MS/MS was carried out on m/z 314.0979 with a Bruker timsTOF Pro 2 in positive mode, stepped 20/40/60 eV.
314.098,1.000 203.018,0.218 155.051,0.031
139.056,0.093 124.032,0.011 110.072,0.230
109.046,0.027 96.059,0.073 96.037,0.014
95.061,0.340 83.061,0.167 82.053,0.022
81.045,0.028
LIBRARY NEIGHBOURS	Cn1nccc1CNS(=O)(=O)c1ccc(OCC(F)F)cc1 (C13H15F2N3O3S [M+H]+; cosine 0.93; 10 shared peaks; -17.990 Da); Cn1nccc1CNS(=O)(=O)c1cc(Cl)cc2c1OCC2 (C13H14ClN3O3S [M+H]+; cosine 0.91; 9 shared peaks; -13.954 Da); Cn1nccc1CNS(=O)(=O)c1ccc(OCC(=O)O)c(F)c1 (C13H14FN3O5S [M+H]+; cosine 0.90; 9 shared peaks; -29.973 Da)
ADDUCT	[M+H]+
FORMULA	C13H16FN3O3S
PRECURSOR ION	C13H17FN3O3S+
DIAGNOSTIC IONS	109.046 = fluorobenzyl
SMILES	COc1ccc(S(=O)(=O)NCc2ccnn2C)c(C)c1F
